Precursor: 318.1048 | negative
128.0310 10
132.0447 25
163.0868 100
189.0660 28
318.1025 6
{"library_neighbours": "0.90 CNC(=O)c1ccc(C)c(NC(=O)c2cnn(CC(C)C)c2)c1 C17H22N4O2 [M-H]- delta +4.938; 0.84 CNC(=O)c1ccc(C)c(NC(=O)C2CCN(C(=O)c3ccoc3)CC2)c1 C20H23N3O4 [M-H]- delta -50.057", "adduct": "[M-H]-", "neutral_mass": "319.1132", "formula": "C16H15F2N3O2", "fragments": "189.0660 C10H9N2O2-, 163.0868 C9H11N2O-, 132.0447 C8H6NO-", "groups": "amide; urea; benzene ring; aryl fluoride", "smiles": "CNC(=O)Cc1ccc(NC(=O)Nc2c(F)cccc2F)cc1", "instrument": "Orbitrap ID-X", "collision_energy": "NCE 15"}
